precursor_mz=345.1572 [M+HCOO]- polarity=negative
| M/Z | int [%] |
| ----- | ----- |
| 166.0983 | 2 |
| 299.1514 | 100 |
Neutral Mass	300.1586
Candidate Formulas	C16H20N4O2 (+1.2 ppm), C11H23F3N4S (-1.8 ppm), C10H26Cl2N6 (-2.0 ppm), C16H28OS2 (+2.8 ppm), C11H21ClN8 (+4.1 ppm); 13 CHNOPSFCl formulas within 5 ppm
Formula	C16H20N4O2
Fragments	299.1514 C16H19N4O2-
Neutral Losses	CH2O2 (formic acid from the adduct) to 299.1514
Smiles	COc1ccc(C=NNC(=O)c2cc(C(C)(C)C)[nH]n2)cc1
Instrument	Orbitrap ID-X
Collision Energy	NCE 15
